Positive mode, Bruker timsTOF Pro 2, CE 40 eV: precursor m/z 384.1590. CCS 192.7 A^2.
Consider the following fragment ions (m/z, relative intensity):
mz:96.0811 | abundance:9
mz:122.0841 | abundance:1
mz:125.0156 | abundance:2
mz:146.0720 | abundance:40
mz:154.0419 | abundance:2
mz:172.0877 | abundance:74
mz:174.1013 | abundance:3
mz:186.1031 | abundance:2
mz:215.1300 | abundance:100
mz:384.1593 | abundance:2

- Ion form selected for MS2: [M+H]+
- What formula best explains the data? C20H22ClN5O
- Which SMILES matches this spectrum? O=C(CN1CCCC(c2nnc3ccccn23)C1)NCc1cccc(Cl)c1
